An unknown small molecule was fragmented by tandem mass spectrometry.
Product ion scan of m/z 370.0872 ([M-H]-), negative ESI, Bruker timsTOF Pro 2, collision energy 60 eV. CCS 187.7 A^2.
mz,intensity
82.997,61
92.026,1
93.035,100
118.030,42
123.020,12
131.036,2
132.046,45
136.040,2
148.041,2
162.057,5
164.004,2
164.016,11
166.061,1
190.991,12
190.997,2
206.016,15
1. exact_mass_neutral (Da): 371.0940
2. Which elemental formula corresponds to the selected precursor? C18H16N3O4S-
3. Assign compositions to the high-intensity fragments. 206.016 C9H6N2O2S-, 132.046 C8H6NO-, 118.030 C7H4NO-, 93.035 C6H5O-, 82.997 C4H3S-
4. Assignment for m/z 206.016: C9H6N2O2S-
5. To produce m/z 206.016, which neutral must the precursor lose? C9H10NO2
6. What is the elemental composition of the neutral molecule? C18H17N3O4S
7. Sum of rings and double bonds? 12
8. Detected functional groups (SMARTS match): amide, phenol, benzene ring, thiophene
9. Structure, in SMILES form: Cc1oc(-c2cccs2)nc1C(=O)NCCNC(=O)c1ccc(O)cc1
